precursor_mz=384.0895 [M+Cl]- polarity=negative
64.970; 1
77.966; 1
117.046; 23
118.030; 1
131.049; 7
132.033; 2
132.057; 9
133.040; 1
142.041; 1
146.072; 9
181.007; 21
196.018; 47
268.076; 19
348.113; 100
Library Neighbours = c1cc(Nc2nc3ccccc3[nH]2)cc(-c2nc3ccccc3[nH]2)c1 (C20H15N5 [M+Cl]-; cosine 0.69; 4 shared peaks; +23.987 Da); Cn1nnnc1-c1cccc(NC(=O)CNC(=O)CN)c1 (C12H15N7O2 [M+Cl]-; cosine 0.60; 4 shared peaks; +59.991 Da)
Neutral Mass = 349.1209
Candidate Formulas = C11H23F3N3O2PS (+0.1 ppm), C10H20ClN9OS (+0.3 ppm), C9H22Cl2FN7O2 (+1.4 ppm), C15H19N5O3S (-2.2 ppm), C14H27Cl2F2NS (-2.4 ppm); 40 CHNOPSFCl formulas within 5 ppm
Formula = C15H19N5O3S
Fragments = 348.113 C15H18N5O3S-; 268.076 C11H14N3O3S-; 196.018 C7H6N3O2S-; 181.007 C7H5N2O2S-; 117.046 C7H5N2-
Smiles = CC(C)(O)CNS(=O)(=O)c1ccc(C#N)cc1NCc1ccn[nH]1
Instrument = Orbitrap ID-X, MSn scans merged into one pseudo-MS2
Collision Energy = NCE 15/20/40/60 merged
